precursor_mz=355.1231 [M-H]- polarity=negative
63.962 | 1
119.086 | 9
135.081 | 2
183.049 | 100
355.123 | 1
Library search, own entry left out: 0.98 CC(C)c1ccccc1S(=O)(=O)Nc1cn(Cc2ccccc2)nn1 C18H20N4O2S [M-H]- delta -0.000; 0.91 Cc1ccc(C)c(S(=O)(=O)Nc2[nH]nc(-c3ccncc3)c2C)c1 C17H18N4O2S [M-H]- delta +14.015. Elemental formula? C18H20N4O2S. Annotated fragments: 183.049 C9H11O2S-; 119.086 C9H11-. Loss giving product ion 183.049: C9H8N4. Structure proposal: CC(C)c1cccc(S(=O)(=O)Nc2cn(Cc3ccccc3)nn2)c1. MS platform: Bruker timsTOF Pro 2. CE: 20/40/60 eV combined. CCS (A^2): 199.5.
